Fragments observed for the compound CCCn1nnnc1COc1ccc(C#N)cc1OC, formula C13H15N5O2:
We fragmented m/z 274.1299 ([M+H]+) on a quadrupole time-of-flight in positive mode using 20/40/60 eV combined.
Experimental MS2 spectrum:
strong (>30%): 85.0517 [C2H5N4+] 146.0242 [C8H4NO2+] 147.0317 162.0556 [C9H8NO2+] 189.0665
medium (5-30%): 98.0593 126.0906 135.0321 149.0476 150.0556 [C8H8NO2+] 231.1137 274.1307 [C13H16N5O2+]
